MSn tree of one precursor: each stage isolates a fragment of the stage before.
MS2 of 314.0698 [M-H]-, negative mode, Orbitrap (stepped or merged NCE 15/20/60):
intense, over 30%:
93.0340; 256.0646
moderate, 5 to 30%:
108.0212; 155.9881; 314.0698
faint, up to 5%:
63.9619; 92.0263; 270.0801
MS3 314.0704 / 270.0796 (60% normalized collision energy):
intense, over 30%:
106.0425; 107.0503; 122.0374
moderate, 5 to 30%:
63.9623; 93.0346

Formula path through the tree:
C13H16NO6S-, minus CO2 gives C12H16NO4S-
formula	C13H17NO6S
smiles	CC1(NS(=O)(=O)c2ccc(OCC(=O)O)cc2)CCOC1
